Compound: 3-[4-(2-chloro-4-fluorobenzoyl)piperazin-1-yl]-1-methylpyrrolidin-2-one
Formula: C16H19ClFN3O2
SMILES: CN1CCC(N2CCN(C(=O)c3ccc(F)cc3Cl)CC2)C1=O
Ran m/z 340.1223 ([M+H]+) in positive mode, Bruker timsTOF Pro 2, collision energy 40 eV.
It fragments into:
Peak m/z, rel_int, assignment
156.9859, 100, C7H3ClFO+
269.0859, 10, C13H15ClFN2O+
128.9909, 7, C6H3ClF+
200.0279, 7, C9H8ClFNO+
226.0441, 6, C11H10ClFNO+
84.0687, 4, C4H8N2+
CCS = 179.3
